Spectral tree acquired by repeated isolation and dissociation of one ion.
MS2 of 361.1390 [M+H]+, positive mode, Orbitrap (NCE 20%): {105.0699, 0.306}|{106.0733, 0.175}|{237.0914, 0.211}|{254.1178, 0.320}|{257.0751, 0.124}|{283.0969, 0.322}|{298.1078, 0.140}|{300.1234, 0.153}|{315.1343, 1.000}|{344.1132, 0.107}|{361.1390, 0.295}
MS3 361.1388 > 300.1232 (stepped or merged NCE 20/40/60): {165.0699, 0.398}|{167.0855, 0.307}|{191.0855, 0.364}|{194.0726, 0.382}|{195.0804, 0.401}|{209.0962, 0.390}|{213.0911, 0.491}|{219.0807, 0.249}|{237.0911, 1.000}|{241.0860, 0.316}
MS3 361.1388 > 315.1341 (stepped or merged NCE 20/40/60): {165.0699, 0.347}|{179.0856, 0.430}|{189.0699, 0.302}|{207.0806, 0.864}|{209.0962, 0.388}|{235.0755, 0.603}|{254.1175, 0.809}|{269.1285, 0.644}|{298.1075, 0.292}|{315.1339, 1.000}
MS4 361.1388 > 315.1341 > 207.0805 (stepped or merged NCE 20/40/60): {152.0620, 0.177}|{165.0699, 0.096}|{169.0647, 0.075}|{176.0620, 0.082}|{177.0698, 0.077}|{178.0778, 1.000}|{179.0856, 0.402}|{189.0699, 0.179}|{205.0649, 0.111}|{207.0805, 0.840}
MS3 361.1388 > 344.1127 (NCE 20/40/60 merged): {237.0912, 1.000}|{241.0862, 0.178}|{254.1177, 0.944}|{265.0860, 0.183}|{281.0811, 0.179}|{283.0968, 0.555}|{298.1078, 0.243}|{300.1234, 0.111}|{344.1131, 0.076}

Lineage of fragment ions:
C18H21N2O6+ -(CH3NO2)-> C17H18NO4+
C18H21N2O6+ -(CH2O2)-> C17H19N2O4+
C18H21N2O6+ -(H3N)-> C18H18NO6+
Question: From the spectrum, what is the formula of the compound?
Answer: C18H20N2O6
Question: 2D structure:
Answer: NC(Cc1ccc(O)c(-c2cc(CC(N)C(=O)O)ccc2O)c1)C(=O)O
Question: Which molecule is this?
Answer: L,L-dityrosine
